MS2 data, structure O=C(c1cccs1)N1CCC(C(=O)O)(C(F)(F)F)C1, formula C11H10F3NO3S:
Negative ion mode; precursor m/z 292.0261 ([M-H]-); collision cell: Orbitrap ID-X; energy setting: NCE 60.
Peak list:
strong (>30%): 82.9955
medium (5-30%): 41.9981 [CNO-] 56.9799 68.9952 [CF3-] 160.0220 [C6H4F2NO2-]
weak (<5%): 62.9882 109.0265 [C4H4F3-]
